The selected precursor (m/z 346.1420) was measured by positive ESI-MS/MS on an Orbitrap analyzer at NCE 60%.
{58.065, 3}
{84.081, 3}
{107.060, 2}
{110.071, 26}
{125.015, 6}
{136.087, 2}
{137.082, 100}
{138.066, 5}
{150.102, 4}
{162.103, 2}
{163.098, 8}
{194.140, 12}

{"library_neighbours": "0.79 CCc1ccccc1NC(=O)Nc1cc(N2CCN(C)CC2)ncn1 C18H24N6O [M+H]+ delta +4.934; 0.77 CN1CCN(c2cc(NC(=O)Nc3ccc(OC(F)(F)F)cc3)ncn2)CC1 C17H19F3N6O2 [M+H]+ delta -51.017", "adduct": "[M+H]+", "neutral_mass": "345.1356", "candidate_formulas": "C14H26ClF2NO2S (+1.9 ppm), C17H20ClN5O (-2.6 ppm), C14H23N3O5S (-3.2 ppm), C11H25Cl2N5O3 (+3.7 ppm), C12H22F3N3O3S (+3.8 ppm); 33 CHNOPSFCl formulas within 5 ppm", "formula": "C17H20ClN5O", "fragments": "194.140 C9H16N5+, 163.098 C8H11N4+, 150.102 C8H12N3+, 138.066 C6H8N3O+, 137.082 C6H9N4+, 125.015 C7H6Cl+, 110.071 C5H8N3+, 58.065 C3H8N+", "smiles": "CN1CCN(c2cc(NC(=O)Cc3ccc(Cl)cc3)ncn2)CC1"}
